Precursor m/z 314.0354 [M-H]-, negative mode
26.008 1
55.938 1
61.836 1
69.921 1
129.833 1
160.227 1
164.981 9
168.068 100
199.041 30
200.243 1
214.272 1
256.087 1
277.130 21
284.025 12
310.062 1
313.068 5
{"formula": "C14H15Cl2NO3", "fragments": "284.025 C13H12Cl2NO2-, 168.068 C8H10NO3-", "smiles": "O=C(NC1CCC(C(=O)O)CC1)c1c(Cl)cccc1Cl", "name": "4-(2,6-dichlorobenzamido)cyclohexane-1-carboxylic acid", "instrument": "Bruker timsTOF Pro 2", "collision_energy": "20/40/60 eV combined", "ccs": "174.1"}
